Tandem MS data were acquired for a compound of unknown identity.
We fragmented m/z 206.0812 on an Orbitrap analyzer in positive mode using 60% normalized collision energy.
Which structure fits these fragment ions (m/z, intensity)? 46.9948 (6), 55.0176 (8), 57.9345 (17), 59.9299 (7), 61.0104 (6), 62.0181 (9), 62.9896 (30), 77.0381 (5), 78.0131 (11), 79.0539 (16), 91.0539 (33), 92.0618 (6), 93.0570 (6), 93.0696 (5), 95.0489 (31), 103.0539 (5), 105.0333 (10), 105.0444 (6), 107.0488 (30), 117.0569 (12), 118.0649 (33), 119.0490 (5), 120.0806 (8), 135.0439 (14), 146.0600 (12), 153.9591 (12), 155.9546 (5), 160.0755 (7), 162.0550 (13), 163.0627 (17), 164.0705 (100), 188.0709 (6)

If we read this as [M+H]+, the neutral should be 206.0812 - 1.0073 = 205.0739 Da.
Within 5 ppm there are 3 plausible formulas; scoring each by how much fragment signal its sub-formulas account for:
C11H11NO3 +0.1 ppm, 78%
C9H13F2NS +1.2 ppm, 20%
C6H12ClN5O +4.3 ppm, 45%
For C11H11NO3, m/z 118.0649 corresponds to C8H8N+; C6H12ClN5O offers no such fragment.
Assigned: C11H11NO3; ppm error +0.1; rings + double bonds 7.
So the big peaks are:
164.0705 C9H10NO2+, loss of C2H2O
118.0649 C8H8N+, loss of C3H4O3
107.0488 C7H7O+, loss of C4H5NO2
95.0489 C6H7O+, loss of C5H5NO2
91.0539 C7H7+, loss of C4H5NO3; benzyl/tropylium
Verdict: CN1C(=O)CCc2ccc(C(=O)O)cc21 (formula C11H11NO3).
